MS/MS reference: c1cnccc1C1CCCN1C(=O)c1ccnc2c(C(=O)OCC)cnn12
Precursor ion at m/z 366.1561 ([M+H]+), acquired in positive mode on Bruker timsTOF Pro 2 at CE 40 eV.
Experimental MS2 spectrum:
strong (>30%): 320.1148 [C17H14N5O2+] 146.0354 [C7H4N3O+]
medium (5-30%): 148.0999 [C9H12N2+] 119.0245 130.0658 [C9H8N+] 132.0812 [C9H10N+] 215.0572 [C10H7N4O2+]
weak (<5%): 187.0607 [C9H7N4O+]
